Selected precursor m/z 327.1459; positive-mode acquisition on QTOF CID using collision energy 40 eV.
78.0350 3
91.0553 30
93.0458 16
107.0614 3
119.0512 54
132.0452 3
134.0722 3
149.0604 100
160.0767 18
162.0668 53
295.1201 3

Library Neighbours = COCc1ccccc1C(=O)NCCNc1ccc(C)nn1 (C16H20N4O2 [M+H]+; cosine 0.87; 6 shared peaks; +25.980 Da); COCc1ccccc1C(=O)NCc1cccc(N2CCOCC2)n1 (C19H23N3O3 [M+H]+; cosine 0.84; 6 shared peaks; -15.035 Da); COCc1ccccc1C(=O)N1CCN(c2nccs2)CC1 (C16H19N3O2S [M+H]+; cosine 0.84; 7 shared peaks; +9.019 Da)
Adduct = [M+H]+
Neutral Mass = 326.1379
Candidate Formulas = C17H18N4O3 (+2.2 ppm), C17H26O2S2 (+3.7 ppm), C9H23ClN8OS (-5.5 ppm), C7H19ClF4N8 (+8.9 ppm), C10H23N4O6P (+9.5 ppm); 45 CHNOPSFCl formulas within 10 ppm
Formula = C17H18N4O3
Diagnostic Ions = 91.0553 = benzyl/tropylium
Smiles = c1cccc(COC)c1C(=O)NCCn1nc2ccccn2c1=O
